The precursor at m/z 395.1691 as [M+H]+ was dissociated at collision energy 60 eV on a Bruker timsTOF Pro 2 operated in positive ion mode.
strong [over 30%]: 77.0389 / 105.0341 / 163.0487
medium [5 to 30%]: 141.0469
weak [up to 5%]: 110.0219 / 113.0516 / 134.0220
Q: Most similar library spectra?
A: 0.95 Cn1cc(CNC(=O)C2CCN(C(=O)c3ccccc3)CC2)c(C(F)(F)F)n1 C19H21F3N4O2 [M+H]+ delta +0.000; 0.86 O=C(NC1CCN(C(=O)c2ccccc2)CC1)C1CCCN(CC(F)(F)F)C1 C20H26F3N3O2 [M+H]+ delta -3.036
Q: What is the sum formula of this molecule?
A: C19H21F3N4O2
Q: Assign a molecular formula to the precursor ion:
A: C19H22F3N4O2+
Q: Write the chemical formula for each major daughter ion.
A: 163.0487 C6H6F3N2+; 77.0389 C6H5+
Q: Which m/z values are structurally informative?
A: 77.0389 = phenyl
Q: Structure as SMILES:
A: Cn1cc(CNC(=O)C2CCCN(C(=O)c3ccccc3)C2)c(C(F)(F)F)n1
Q: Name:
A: 1-benzoyl-N-{[1-methyl-3-(trifluoromethyl)-1H-pyrazol-4-yl]methyl}piperidine-3-carboxamide
